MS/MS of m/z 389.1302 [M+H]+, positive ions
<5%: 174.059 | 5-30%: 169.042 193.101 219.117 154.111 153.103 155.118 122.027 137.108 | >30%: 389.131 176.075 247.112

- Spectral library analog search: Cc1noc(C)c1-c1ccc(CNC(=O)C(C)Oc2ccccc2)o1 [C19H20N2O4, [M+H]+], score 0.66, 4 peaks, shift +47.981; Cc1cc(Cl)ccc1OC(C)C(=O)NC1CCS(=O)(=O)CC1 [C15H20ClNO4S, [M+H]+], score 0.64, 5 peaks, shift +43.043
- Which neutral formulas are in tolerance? C17H22ClF5O2 (+0.2 ppm), C16H23ClFN4O2P (-0.5 ppm), C17H25ClN2O4S (+1.5 ppm), C13H21FN8OS2 (-8.9 ppm); 147 CHNOPSFCl formulas within 10 ppm
- what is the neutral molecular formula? C17H25ClN2O4S
- What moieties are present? amide; sulfonamide; benzene ring; piperidine; aryl chloride
- Molecular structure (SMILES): CCS(=O)(=O)N1CCC(NC(=O)C(C)Oc2ccc(Cl)cc2C)CC1
- Instrument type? Bruker timsTOF Pro 2
- Which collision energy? 20 eV
- CCS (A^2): 190.0
